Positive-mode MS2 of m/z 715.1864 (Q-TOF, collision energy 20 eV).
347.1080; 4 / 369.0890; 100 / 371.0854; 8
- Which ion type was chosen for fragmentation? [2M+Na]+
- Neutral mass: 346.0987
- State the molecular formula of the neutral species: C17H18N2O4S
